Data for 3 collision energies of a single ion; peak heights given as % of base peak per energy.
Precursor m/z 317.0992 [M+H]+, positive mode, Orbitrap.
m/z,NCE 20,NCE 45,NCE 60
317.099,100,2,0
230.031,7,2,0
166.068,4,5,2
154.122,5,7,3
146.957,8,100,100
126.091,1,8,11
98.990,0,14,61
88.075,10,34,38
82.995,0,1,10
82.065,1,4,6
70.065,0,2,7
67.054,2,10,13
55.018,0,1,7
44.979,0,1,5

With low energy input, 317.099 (C13H21N2O3S2+) is the prominent product ion; with high energy input, 146.957 (C4H3O2S2+) is.
Fragments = 146.957 C4H3O2S2+, 126.091 C7H12NO+, 88.075 C4H10NO+, 67.054 C5H7+
Formula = C13H20N2O3S2
Smiles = O=S(=O)(NCC1(N2CCOCC2)CCC1)c1cccs1
